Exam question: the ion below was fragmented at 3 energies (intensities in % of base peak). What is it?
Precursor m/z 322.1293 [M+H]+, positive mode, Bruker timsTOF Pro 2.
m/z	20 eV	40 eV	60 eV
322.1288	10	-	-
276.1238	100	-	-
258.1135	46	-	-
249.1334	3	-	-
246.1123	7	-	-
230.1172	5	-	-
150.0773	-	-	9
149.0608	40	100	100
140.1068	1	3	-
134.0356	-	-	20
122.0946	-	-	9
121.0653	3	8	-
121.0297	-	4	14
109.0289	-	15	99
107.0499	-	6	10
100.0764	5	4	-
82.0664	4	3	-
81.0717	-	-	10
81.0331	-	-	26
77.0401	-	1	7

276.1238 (C15H18NO4+) rules the low-energy spectrum, and 149.0608 (C9H9O2+) rules the high-energy one.
formula	C16H19NO6
smiles	CC1Oc2ccccc2OC1C(=O)NC1(C(=O)O)CCOCC1
